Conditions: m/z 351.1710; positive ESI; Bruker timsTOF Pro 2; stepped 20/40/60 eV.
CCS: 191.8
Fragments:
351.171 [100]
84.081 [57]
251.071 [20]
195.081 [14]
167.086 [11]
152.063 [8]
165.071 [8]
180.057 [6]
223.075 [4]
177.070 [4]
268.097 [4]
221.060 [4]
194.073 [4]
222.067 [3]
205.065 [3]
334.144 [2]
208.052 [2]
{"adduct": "[M+H]+", "neutral_mass": "350.1630", "precursor_ion": "C21H23N2O3+", "fragments": "251.071 C16H11O3+, 223.075 C15H11O2+, 195.081 C14H11O+, 180.057 C13H8O+, 177.070 C14H9+, 167.086 C13H11+, 165.071 C13H9+, 84.081 C5H10N+", "formula": "C21H22N2O3", "rdbe": "12", "smiles": "COc1ccccc1-c1cccc2cc(C(=O)NC3CCNCC3)oc12"}
